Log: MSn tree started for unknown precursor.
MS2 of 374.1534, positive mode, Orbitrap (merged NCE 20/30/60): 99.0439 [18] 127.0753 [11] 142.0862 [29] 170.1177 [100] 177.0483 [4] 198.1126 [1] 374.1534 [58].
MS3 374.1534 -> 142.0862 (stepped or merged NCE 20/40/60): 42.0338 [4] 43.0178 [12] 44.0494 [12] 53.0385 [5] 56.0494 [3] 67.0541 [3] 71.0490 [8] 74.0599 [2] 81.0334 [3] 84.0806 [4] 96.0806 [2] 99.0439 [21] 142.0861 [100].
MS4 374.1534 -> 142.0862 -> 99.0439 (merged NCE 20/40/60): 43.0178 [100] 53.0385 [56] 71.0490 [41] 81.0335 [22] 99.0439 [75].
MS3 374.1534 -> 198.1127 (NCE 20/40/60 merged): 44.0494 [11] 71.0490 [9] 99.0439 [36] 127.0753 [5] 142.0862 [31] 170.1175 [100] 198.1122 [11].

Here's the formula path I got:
C19H24N3O3S+ -(C12H12N2OS)-> C7H12NO2+ -(C2H5N)-> C5H7O2+
C19H24N3O3S+ -(C9H8N2S)-> C10H16NO3+
1. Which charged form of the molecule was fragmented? [M+H]+
2. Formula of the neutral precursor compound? C19H23N3O3S
3. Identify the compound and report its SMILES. CCOC(=O)C1CCCN(CC(=O)Nc2nc(-c3ccccc3)cs2)C1
4. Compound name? ethyl 1-{2-oxo-2-[(4-phenyl-1,3-thiazol-2-yl)amino]ethyl}piperidine-3-carboxylate
